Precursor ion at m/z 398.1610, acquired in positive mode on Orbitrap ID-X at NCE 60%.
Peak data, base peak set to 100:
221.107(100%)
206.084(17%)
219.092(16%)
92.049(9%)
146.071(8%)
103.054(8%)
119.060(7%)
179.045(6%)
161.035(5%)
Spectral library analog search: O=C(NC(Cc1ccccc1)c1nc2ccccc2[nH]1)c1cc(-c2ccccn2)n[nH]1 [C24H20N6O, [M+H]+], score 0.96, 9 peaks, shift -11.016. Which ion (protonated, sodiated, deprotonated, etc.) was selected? [M+H]+. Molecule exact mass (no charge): 397.1539. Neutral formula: C23H19N5O2. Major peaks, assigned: 221.107 C15H13N2+; 219.092 C15H11N2+; 161.035 C8H5N2O2+; 146.071 C8H8N3+; 119.060 C7H7N2+; 103.054 C8H7+. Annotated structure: O=C(NC(Cc1ccccc1)c1nc2ccccc2[nH]1)c1cc(-c2ccco2)[nH]n1.
